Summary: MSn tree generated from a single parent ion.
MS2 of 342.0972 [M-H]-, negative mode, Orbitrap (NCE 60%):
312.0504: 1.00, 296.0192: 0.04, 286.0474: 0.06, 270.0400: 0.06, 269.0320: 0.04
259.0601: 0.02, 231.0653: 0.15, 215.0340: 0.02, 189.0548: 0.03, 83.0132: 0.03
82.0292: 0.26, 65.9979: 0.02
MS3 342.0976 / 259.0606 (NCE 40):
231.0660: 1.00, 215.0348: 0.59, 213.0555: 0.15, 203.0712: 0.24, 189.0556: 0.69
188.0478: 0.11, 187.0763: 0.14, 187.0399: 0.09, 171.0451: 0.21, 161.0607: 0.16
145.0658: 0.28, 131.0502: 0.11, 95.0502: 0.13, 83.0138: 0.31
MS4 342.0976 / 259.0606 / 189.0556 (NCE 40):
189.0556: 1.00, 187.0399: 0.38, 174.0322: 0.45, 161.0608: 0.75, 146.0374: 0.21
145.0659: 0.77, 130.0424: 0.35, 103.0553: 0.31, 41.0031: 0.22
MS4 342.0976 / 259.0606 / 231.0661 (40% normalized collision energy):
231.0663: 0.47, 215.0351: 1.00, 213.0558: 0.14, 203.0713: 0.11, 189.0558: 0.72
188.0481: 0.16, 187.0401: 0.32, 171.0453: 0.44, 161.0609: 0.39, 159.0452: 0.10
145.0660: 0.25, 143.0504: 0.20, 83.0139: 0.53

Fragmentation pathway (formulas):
C18H16NO6-, minus C4H5NO gives C14H11O5-, minus C3H2O2 gives C11H9O3-
C18H16NO6-, minus C4H5NO gives C14H11O5-, minus CO gives C13H11O4-
Deduce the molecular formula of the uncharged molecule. C18H17NO6. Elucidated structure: CC(=O)c1c(O)c(C)c(O)c2c1OC1=CC(=O)C(=C(C)N)C(=O)C12C. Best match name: Usenamine A. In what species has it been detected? Dolichousnea longissima.
